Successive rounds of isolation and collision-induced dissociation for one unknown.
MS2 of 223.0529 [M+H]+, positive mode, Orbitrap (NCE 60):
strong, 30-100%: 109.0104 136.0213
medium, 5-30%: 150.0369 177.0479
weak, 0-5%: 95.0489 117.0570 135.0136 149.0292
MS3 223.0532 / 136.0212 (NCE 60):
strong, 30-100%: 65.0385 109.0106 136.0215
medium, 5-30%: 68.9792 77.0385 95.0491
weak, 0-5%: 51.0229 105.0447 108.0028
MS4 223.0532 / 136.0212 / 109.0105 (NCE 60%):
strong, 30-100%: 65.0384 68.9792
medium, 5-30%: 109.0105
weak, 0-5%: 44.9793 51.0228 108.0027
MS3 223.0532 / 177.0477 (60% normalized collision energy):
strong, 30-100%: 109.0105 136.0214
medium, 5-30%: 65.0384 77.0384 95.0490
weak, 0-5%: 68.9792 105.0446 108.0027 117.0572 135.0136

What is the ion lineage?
C10H11N2O2S+, minus C3H5NO2 gives C7H6NS+, minus CHN gives C6H5S+
C10H11N2O2S+, minus CH2O2 gives C9H9N2S+
{"formula": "C10H10N2O2S", "smiles": "CN(CC(=O)O)c1nc2ccccc2s1"}
